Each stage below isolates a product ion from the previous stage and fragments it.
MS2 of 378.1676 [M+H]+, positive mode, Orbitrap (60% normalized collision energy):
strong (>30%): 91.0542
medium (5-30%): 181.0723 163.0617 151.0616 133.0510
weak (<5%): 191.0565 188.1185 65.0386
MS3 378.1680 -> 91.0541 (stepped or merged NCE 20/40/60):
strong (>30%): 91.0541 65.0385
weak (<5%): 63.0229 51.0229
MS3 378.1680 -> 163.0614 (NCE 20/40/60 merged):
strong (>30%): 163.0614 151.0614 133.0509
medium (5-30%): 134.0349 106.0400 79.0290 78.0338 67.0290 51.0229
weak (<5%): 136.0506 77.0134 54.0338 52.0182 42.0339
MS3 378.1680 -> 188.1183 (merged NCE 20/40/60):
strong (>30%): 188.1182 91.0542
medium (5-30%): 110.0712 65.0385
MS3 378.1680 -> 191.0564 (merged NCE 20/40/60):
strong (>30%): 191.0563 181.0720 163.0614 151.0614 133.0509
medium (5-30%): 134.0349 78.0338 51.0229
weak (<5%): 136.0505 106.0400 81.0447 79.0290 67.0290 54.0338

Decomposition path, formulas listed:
C19H20N7O2+ -(C12H13N7O2)-> C7H7+
C19H20N7O2+ -(C12H13N3O)-> C7H7N4O+
C19H20N7O2+ -(C8H6N4O2)-> C11H14N3+
C19H20N7O2+ -(C11H13N3)-> C8H7N4O2+
1. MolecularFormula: C19H19N7O2
2. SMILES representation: Cc1cc(NC(=O)Cn2cnc3c(cnn3C)c2=O)n(Cc2ccccc2)n1
